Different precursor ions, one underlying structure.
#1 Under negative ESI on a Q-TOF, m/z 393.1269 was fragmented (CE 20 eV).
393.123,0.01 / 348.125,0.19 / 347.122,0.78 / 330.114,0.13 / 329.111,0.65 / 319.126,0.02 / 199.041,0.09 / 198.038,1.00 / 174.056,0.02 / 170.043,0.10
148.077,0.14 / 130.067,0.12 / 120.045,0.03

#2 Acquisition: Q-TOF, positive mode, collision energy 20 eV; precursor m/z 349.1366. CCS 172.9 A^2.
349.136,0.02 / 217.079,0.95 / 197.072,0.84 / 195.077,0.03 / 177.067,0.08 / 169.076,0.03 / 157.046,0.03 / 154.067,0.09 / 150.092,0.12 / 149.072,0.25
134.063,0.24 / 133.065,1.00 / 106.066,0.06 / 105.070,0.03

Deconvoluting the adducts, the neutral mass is 348.1287 from 393.1269 as [M+HCOO]-, 348.1293 from 349.1366 as [M+H]+.
- Formula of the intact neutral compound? C18H18F2N2O3
- Formula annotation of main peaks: from the [M+HCOO]- precursor, 347.122 C18H17F2N2O3-, 329.111 C18H15F2N2O2-, 198.038 C9H6F2NO2-, 170.043 C8H6F2NO-, 130.067 C9H8N-
- Identify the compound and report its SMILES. c12ccccc1CC(O)C2NC(=O)NCc1cccc(OC(F)F)c1
- What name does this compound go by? 1-{[3-(difluoromethoxy)phenyl]methyl}-3-[(1S,2R)-2-hydroxy-2,3-dihydro-1H-inden-1-yl]urea
